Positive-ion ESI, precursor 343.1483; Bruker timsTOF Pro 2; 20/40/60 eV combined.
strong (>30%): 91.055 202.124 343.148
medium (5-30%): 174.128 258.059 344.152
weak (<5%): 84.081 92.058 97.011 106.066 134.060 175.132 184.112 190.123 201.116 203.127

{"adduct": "[M+H]+", "formula": "C19H22N2O2S", "name": "N-{[4-(piperidine-1-carbonyl)phenyl]methyl}-2-(thiophen-3-yl)acetamide", "smiles": "O=C(Cc1ccsc1)NCc1ccc(C(=O)N2CCCCC2)cc1"}
